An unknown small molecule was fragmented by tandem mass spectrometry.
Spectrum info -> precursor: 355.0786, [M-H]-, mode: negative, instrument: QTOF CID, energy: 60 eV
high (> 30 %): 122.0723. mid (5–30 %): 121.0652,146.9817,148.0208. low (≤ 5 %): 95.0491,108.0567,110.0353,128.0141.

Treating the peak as [M-H]- leaves a neutral of 355.0786 + 1.0073 = 356.0859 Da.
Of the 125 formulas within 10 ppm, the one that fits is C15H15ClF2N4O2 (+2.0 ppm, RDBE 9).
Fragment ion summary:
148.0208 C8H3FNO-, loss of C7H11ClFN3O
146.9817 C6H2ClF2-, loss of C9H12N4O2
122.0723 C6H8N3-, loss of C9H6ClF2NO2
110.0353 C4H4N3O-, loss of C11H10ClF2NO
Assigned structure c1(C(=O)NCC2CCC(c3nc(C)n[nH]3)O2)ccc(F)c(Cl)c1F; molecular formula C15H15ClF2N4O2.
